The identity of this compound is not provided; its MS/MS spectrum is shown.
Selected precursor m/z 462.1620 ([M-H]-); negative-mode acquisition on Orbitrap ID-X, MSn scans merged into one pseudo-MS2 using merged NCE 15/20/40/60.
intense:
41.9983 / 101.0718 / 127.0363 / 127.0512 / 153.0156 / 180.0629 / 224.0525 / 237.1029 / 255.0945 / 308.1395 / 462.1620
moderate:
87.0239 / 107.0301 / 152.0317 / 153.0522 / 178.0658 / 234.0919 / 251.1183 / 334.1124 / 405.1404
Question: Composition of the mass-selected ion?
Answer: C26H22F2N3O3-
Question: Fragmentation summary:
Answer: 308.1395 C18H18N3O2-; 237.1029 C15H13N2O-; 224.0525 C11H8F2NO2-; 180.0629 C10H8F2N-; 127.0512 C5H7N2O2-; 127.0363 C7H5F2-; 101.0718 C4H9N2O-; 41.9983 CNO-
Question: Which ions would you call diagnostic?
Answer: 41.9983 = cyanate
Question: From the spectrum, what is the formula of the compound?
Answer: C26H23F2N3O3
Question: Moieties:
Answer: amide, lactam, benzene ring, aryl fluoride
Question: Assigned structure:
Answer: CC(NC(=O)Cc1cc(F)cc(F)c1)C(=O)NC1C(=O)N(C)c2ccccc2-c2ccccc21
